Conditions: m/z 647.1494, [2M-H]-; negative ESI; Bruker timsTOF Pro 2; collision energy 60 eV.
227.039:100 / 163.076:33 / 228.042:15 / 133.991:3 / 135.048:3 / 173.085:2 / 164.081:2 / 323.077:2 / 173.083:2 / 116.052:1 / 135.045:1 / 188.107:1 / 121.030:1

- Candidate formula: C14H16N2O5S
- Which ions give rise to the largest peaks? 163.076 C10H11O2-
- Suggested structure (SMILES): c1noc(C)c1NS(=O)(=O)c1cc(C(=O)O)ccc1C(C)C
